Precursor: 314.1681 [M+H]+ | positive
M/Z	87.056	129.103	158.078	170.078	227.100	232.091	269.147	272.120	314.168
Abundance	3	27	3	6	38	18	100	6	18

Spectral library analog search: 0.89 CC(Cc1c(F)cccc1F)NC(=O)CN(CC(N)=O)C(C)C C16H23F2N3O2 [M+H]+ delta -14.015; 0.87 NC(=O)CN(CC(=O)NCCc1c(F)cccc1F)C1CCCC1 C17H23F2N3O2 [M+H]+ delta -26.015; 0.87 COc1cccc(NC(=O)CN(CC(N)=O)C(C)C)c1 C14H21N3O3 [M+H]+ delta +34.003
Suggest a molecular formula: C15H21F2N3O2
Which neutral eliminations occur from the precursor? C3H6 (propene) to 272.120, CH3NO (formamide (or NH3 + CO)) to 269.147
Can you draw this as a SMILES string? CC(C)N(CC(N)=O)CC(=O)NCCc1c(F)cccc1F
MS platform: Bruker timsTOF Pro 2
Collision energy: 20 eV
CCS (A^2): 171.1
